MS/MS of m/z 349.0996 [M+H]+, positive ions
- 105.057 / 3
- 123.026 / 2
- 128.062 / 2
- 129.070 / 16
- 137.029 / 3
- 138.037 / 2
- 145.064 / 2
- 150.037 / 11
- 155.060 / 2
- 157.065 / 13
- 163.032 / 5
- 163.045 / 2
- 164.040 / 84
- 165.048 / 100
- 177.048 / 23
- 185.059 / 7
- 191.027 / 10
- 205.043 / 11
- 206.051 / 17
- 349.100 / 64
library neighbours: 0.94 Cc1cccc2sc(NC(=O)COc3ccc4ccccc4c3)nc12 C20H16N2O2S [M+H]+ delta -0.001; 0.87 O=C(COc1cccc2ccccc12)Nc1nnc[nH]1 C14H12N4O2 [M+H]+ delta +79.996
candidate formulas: C15H17ClN6S (-0.2 ppm), C12H26ClO5PS (-1.1 ppm), C20H16N2O2S (-2.7 ppm), C28H12 (-4.5 ppm); 56 CHNOPSFCl formulas within 5 ppm
formula: C20H16N2O2S
precursor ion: C20H17N2O2S+
fragments: 206.051 C10H10N2OS+, 205.043 C10H9N2OS+, 177.048 C9H9N2S+, 165.048 C8H9N2S+, 164.040 C8H8N2S+, 157.065 C11H9O+, 150.037 C8H8NS+, 129.070 C10H9+
name: N-(6-methyl-1,3-benzothiazol-2-yl)-2-(1-naphthyloxy)acetamide
smiles: s1c(NC(=O)COc2cccc3ccccc23)nc2ccc(C)cc12
instrument: Orbitrap ID-X
collision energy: stepped or merged NCE 20/30/60
